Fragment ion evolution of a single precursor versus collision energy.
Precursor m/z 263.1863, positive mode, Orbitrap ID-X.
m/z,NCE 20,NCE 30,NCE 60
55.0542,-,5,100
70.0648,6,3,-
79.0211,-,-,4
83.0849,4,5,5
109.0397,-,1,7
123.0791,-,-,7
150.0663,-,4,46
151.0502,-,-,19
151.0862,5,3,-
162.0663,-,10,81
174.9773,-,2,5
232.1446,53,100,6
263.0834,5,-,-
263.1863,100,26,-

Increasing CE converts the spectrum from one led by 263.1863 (C14H23N4O+) to one led by 55.0542 (C4H7+).
Precursor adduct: [M+H]+
Peak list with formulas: 232.1446 C13H18N3O+, 162.0663 C8H8N3O+, 150.0663 C7H8N3O+, 55.0542 C4H7+
Elemental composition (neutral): C14H22N4O
Which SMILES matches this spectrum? CNC(=O)Nc1cnc(N2CCCCC2C)c(C)c1
